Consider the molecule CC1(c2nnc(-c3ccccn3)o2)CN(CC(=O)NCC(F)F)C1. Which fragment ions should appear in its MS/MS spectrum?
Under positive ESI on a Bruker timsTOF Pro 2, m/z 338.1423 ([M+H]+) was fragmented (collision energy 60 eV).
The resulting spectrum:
dominant (>30%) at m/z 78.034 [C5H4N+]; 117.058; 130.066 [C6H9FNO+]; 131.073.
intermediate (5-30%) at m/z 94.047 [C3H6F2N+]; 105.045; 145.077 [C6H10FN2O+]; 160.087 [C9H10N3+]; 188.082 [C10H10N3O+].
minor (<5%) at m/z 69.034 [C4H5O+]; 89.039; 90.046; 92.050 [C6H6N+]; 119.061 [C4H8FN2O+]; 143.061 [C6H8FN2O+]; 144.068.
CCS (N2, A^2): 185.8
